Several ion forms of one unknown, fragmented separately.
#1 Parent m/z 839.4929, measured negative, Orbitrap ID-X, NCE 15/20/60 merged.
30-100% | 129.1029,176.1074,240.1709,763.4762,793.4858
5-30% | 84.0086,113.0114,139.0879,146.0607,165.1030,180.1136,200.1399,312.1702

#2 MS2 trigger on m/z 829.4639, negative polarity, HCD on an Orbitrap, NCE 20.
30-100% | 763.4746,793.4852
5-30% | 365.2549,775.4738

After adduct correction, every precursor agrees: 794.4947 from 839.4929 as [M+HCOO]-; 794.4945 from 829.4639 as [M+Cl]-.
Question: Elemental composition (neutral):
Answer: C43H66N6O8
Question: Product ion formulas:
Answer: from the [M+HCOO]- precursor, 793.4858 C43H65N6O8-; 763.4762 C42H63N6O7-; 240.1709 C12H22N3O2-; 176.1074 C11H14NO-; 129.1029 C6H13N2O-
Question: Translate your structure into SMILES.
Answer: CCN(CC)CCCCC(NC(=O)C(CC(C)C)NC(=O)C(C)NC(=O)C(Cc1ccccc1)NC(=O)c1ccc(C(C)(C)C)cc1)C(=O)NC(CO)C(=O)OC
